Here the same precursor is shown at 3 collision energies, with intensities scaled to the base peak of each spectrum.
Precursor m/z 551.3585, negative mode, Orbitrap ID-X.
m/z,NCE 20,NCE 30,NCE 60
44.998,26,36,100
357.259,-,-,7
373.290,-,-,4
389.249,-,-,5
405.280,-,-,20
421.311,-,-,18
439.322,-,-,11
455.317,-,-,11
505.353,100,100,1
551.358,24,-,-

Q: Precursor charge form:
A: [M+HCOO]-
Q: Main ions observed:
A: 505.353 C30H49O6-, 455.317 C29H43O4-, 439.322 C29H43O3-, 421.311 C29H41O2-, 405.280 C28H37O2-
Q: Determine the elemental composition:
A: C30H50O6
Q: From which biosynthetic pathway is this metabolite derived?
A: Terpenoids / Triterpenoids
Q: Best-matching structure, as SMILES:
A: CC1(C)CC2C3=CCC4C5(C)CCC(O)C(C)(CO)C5CCC4(C)C3(C)CC(O)C2(CO)C(O)C1O
Q: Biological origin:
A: Gymnema sylvestre, Camellia sasanqua, Camellia oleifera and 3 more
